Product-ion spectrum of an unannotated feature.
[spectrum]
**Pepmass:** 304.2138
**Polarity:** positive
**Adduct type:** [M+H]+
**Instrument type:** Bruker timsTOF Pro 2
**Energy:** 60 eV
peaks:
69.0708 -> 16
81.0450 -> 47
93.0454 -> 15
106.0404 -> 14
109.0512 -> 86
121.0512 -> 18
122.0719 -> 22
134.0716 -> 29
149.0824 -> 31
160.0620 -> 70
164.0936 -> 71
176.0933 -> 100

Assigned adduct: [M+H]+. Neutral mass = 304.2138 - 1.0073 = 303.2065 Da.
Considering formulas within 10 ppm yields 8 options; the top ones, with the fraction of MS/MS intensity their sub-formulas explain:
C16H25N5O +2.0 ppm, 100%
C14H30N3O2P -3.4 ppm, 85%
C15H30ClN3O -4.0 ppm, 76%
C15H29NO5 +6.4 ppm, 76%
Most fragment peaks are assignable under C16H25N5O, so it is kept (+2.0 ppm, RDBE 7).
Interpretation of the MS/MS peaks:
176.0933 C8H10N5+, loss of C8H16O
164.0936 C7H10N5+, loss of C9H16O
160.0620 C7H6N5+, loss of C9H20O
149.0824 C7H9N4+, loss of C9H17NO
69.0708 C5H9+, loss of C11H17N5O
Each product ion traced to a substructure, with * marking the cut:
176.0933 *CNc1c(C)c(C)nc2ncnn12
164.0936 *Nc1c(C)c(C)nc2ncnn12
160.0620 *Nc1c(C)c(C)nc2ncnn12
149.0824 *c1c(C)c(C)nc2ncnn12
Candidate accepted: Cc1nc2ncnn2c(NCC2CCOC2C(C)(C)C)c1C, C16H25N5O.
